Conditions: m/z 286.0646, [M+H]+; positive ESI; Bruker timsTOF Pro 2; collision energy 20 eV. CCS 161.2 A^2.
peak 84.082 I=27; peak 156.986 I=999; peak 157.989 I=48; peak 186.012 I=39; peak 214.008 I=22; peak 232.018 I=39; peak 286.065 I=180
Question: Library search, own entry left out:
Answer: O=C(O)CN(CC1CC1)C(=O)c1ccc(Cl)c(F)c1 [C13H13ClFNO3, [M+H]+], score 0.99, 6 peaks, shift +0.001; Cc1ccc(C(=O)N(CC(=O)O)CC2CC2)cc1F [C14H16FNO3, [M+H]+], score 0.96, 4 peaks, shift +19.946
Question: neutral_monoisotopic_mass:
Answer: 285.0568
Question: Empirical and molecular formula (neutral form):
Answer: C13H13ClFNO3
Question: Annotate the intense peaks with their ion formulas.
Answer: 232.018 C9H8ClFNO3+; 186.012 C8H6ClFNO+; 156.986 C7H3ClFO+
Question: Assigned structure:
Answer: O=C(O)CN(CC1CC1)C(=O)c1ccc(F)c(Cl)c1
Question: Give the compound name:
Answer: 2-[1-(3-chloro-4-fluorophenyl)-N-(cyclopropylmethyl)formamido]acetic acid
